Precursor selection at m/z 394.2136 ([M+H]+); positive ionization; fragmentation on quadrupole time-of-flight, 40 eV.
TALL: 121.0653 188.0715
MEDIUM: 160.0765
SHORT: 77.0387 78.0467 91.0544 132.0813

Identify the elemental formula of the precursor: C23H28N3O3+
m/z 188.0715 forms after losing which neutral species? C12H18N2O
Can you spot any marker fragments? 121.0653 = methoxybenzyl
Best-fit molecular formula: C23H27N3O3
RDBE: 12
Substructures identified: amide; lactam; methoxy; tertiary amine; benzene ring; piperazine
SMILES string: COc1ccc(CN2CCN(C(=O)c3ccccc3N3CCCC3=O)CC2)cc1
